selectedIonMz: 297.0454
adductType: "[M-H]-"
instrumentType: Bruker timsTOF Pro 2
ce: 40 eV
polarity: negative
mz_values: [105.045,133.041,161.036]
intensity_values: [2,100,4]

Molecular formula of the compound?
C14H10N4O2S
Which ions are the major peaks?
133.041 C7H5N2O-
What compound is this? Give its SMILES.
Cc1ccn(Cc2nc(-c3ccsc3)no2)c(=O)c1C#N
